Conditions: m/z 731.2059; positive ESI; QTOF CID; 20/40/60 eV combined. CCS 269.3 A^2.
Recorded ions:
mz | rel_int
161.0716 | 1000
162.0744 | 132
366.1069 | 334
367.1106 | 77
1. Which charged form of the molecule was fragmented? [2M+H]+
2. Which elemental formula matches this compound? C17H14F3N3O3
3. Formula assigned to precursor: C34H29F6N6O6+
4. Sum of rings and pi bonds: 11
5. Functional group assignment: amide; benzene ring; imidazole; trifluoromethyl
6. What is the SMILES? CC(NC(=O)c1ccc(OC(F)(F)F)cc1)c1ccc2[nH]c(=O)[nH]c2c1
